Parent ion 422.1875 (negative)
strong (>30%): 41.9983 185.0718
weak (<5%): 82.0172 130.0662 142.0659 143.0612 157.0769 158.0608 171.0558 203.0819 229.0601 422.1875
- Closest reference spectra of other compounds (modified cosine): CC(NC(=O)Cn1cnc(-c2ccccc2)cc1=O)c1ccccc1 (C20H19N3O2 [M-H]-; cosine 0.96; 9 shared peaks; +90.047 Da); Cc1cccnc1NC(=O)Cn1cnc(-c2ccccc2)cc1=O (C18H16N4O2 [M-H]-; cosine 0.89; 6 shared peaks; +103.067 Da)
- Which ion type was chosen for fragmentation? [M-H]-
- Elemental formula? C27H25N3O2
- Parent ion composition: C27H24N3O2-
- Informative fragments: 41.9983 = cyanate
- What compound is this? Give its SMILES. O=C(Cn1cnc(-c2ccccc2)cc1=O)NCCC(c1ccccc1)c1ccccc1
- MS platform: Orbitrap ID-X, MSn scans merged into one pseudo-MS2
- CE: merged NCE 20/30/40/60
